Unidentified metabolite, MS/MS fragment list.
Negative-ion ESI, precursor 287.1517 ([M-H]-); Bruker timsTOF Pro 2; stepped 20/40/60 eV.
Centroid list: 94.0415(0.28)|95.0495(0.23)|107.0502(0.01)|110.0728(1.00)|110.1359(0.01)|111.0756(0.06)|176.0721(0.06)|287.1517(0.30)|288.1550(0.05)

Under [M-H]-, neutral M equals 287.1517 + 1.0073 = 288.1590 Da.
Taking C15H20N4O2 from the 15 candidates at 10 ppm (+1.2 ppm error, RDBE 8).
Diagnostic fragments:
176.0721 C10H10NO2-, loss of C5H9N3
110.0728 C5H8N3-, loss of C10H11NO2
95.0495 C6H7O-, loss of C9H12N4O
94.0415 C4H4N3-, loss of C11H15NO2
Observed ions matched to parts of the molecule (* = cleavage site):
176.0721 *CCNC(=O)c1cccc(C)c1O
110.0728 *n1cnnc1C(C)C
95.0495 *c1cccc(*)c1O
Our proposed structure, Cc1cccc(C(=O)NCCn2cnnc2C(C)C)c1O, matches the formula C15H20N4O2.
